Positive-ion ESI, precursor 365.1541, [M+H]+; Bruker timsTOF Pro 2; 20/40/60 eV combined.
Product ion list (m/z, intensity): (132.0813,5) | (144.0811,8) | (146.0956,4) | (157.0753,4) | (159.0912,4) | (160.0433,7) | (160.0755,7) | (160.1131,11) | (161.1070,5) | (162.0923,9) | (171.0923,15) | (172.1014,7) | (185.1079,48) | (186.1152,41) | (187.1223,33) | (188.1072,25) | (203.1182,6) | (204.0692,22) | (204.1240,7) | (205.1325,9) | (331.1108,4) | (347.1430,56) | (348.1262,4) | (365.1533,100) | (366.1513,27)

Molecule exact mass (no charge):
364.1457
Formula, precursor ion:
C18H25N2O4S+
What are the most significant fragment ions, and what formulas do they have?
347.1430 C18H23N2O3S+, 186.1152 C12H14N2+, 185.1079 C12H13N2+
Interpret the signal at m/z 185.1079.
C12H13N2+
What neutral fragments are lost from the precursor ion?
H2O (water) to 347.1430
Elemental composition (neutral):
C18H24N2O4S
Degrees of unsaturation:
8
Which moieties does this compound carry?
amide, sulfone, benzene ring
Write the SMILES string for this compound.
CC(=O)N1CCc2cc(C(=O)N3CCC(C)(C)S(=O)(=O)CC3)ccc21
